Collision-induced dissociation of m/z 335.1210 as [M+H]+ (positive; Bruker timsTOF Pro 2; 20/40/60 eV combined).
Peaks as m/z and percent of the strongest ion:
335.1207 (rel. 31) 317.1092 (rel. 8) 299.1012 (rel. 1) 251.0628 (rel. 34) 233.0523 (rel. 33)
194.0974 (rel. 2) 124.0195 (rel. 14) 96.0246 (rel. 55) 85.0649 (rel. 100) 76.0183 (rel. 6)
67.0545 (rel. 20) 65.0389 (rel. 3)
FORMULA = C17H16F2N2O3
SMILES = O=C(Nc1cc(F)ccc1OCC1CCCO1)c1ccc(F)cn1
